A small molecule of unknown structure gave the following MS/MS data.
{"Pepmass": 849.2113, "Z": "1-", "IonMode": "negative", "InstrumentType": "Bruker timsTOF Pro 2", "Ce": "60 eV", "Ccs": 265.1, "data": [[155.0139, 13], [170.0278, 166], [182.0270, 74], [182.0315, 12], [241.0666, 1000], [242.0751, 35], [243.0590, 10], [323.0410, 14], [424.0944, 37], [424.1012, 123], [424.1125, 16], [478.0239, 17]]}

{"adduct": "[2M-H]-", "formula": "C18H23N3O5S2", "smiles": "Cc1ccc(S(=O)(=O)NCCC(=O)NCCc2ccc(S(N)(=O)=O)cc2)cc1"}
